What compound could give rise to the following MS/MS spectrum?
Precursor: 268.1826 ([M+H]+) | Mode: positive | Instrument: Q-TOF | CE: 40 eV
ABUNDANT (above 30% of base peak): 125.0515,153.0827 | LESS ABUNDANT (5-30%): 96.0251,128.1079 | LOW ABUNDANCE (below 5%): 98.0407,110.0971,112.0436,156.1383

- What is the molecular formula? C14H22FN3O
- Assigned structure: CC1CN(CCCNc2ccc(F)cn2)CC(C)O1
